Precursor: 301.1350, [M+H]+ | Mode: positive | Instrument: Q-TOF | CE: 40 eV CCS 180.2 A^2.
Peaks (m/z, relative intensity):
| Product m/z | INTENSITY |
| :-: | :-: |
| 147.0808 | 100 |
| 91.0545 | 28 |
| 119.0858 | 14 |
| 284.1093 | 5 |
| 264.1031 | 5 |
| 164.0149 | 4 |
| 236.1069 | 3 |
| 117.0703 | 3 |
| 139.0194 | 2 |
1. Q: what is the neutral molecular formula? C17H17FN2O2
2. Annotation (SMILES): O=C(N)c1ccc(F)c(NC(=O)c2ccc(CCC)cc2)c1
